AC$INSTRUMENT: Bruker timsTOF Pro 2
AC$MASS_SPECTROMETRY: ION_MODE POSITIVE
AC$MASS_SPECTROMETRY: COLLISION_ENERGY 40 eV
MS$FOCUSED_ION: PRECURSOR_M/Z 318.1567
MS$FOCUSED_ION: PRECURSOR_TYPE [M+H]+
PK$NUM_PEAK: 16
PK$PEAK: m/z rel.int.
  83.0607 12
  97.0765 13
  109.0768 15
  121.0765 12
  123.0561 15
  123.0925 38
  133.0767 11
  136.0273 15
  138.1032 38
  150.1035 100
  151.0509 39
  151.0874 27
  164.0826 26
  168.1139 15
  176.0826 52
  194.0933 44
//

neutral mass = 317.1488
fragments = 194.0933 C9H12N3O2+, 176.0826 C9H10N3O+, 150.1035 C8H12N3+
formula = C15H19N5O3
groups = methoxy; urea; pyridine; imidazole
smiles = COc1ncccc1NC(=O)NC1CCOC1c1nccn1C
name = 1-(2-methoxypyridin-3-yl)-3-[(2S,3S)-2-(1-methyl-1H-imidazol-2-yl)oxolan-3-yl]urea
